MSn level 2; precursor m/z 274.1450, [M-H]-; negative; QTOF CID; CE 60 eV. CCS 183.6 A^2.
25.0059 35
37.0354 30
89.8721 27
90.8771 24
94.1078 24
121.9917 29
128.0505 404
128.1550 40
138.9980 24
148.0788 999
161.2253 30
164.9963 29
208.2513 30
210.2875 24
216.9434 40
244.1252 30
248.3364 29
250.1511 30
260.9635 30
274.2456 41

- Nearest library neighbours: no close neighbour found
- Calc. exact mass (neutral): 275.1521
- Elemental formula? C16H21NO3
- Functional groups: carboxylic acid; amide; benzene ring
- Top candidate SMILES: CCc1ccc(C(=O)NC2(CC(=O)O)CCCC2)cc1
